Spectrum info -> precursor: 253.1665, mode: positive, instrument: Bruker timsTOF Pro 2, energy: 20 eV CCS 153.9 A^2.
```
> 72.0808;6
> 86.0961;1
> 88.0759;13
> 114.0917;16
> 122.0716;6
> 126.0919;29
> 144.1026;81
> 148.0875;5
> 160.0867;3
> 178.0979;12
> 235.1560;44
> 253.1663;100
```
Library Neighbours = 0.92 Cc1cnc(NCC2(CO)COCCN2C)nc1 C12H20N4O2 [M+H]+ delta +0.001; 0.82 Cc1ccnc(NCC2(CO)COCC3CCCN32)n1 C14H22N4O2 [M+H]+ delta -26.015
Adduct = [M+H]+
Formula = C12H20N4O2
Fragments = 235.1560 C12H19N4O+, 144.1026 C7H14NO2+, 126.0919 C7H12NO+
Groups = alcohol, tertiary amine, morpholine, pyrimidine
Smiles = Cc1ccnc(NCC2(CO)COCCN2C)n1
Name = (4-methyl-3-{[(4-methylpyrimidin-2-yl)amino]methyl}morpholin-3-yl)methanol
